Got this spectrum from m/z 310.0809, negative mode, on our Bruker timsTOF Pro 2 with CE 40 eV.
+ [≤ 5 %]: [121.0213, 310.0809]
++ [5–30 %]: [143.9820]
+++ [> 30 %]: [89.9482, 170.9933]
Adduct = [M-H]-
Candidate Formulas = C12H17N5OS2 (+2.3 ppm), C11H13F4N3O3 (-3.6 ppm), C14H18ClN3OS (+7.3 ppm), C7H17F3N3O5P (+7.7 ppm), C10H17NO10 (+9.4 ppm); 52 CHNOPSFCl formulas within 10 ppm
Formula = C12H17N5OS2
Precursor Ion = C12H16N5OS2-
Smiles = CC(C)(C)c1nnc(CSc2nnc(NC3CC3)s2)o1
